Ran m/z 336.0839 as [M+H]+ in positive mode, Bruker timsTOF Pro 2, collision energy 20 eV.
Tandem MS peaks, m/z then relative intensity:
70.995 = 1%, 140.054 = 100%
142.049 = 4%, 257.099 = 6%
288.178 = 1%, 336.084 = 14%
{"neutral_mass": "335.0762", "fragments": "257.099 C14H15N3S+; 140.054 C7H10NS+", "formula": "C15H17N3O2S2", "smiles": "CC(C)c1nc(CN(c2ccc(C#N)cc2)S(C)(=O)=O)cs1"}
